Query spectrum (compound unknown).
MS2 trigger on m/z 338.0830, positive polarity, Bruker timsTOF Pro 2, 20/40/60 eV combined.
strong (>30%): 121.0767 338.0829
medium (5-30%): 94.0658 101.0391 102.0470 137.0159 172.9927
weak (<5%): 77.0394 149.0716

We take [M+H]+, so the intact neutral weighs 338.0830 - 1.0073 = 337.0757 Da.
Accurate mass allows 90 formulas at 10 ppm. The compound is C16H17Cl2N3O (+2.5 ppm, 9 rings plus double bonds).
Diagnostic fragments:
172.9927 C8H7Cl2+, loss of C8H11N3O
137.0159 C8H6Cl+, loss of C8H12ClN3O
121.0767 C7H9N2+, loss of C9H9Cl2NO
102.0470 C8H6+, loss of C8H12Cl2N3O
94.0658 C6H8N+, loss of C10H10Cl2N2O
Bond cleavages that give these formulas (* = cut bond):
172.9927 *CCc1ccc(Cl)cc1Cl
121.0767 *C1CCCc2[nH]ncc21
Solution: N-[2-(2,4-dichlorophenyl)ethyl]-4,5,6,7-tetrahydro-1H-indazole-4-carboxamide (C16H17Cl2N3O), SMILES O=C(NCCc1ccc(Cl)cc1Cl)C1CCCc2[nH]ncc21.
Note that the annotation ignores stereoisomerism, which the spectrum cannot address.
